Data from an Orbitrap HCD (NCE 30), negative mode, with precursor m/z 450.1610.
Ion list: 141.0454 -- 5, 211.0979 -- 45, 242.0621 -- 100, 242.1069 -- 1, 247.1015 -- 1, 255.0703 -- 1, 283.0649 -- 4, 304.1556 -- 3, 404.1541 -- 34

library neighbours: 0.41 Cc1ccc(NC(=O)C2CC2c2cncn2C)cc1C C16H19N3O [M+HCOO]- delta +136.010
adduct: [M+HCOO]-
formula: C22H23N5OS
precursor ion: C23H24N5O3S-
fragments: 404.1541 C22H22N5OS-; 283.0649 C14H11N4OS-; 211.0979 C12H11N4-
smiles: CCn1c(SCC(=O)NCCc2ccccc2)nnc1-c1c[nH]c2ccccc12
